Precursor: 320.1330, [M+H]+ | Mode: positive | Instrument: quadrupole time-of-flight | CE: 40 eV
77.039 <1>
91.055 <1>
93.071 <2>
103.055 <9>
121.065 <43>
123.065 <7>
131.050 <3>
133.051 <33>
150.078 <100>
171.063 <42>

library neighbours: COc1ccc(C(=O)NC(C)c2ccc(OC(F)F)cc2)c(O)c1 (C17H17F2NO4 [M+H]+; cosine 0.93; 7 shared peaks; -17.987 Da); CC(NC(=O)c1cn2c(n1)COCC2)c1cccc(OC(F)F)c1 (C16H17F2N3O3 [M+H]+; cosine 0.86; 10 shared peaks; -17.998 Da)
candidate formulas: C12H24F3NOS2 (+1.8 ppm), C10H21N7OS2 (+2.6 ppm), C15H15F2N5O (+3.9 ppm), C9H18ClN9O2 (-4.6 ppm), C11H22N5O2PS (+8.0 ppm); 39 CHNOPSFCl formulas within 10 ppm
formula: C15H15F2N5O
precursor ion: C15H16F2N5O+
smiles: CC(Nc1ncnc2nn(C)cc12)c1ccc(OC(F)F)cc1
